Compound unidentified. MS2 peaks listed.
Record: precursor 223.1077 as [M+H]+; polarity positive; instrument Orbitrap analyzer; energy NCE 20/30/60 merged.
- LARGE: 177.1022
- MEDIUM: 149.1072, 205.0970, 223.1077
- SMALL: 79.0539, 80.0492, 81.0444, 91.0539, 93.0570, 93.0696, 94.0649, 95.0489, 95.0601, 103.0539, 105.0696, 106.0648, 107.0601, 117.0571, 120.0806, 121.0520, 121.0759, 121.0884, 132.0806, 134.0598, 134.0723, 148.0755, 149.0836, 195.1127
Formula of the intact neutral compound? C11H14N2O3
Structure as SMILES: O=C(O)Cn1nc2c(cc1=O)CCCCC2
